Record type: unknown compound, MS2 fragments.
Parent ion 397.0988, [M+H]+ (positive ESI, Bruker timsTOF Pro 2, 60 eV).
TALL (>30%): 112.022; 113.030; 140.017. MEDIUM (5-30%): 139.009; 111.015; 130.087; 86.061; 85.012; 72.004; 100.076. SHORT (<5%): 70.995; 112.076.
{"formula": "C18H21ClN2O4S", "smiles": "Cc1nc(COc2ccc(Cl)cc2)sc1C(=O)N1CC(CO)OCC1C"}
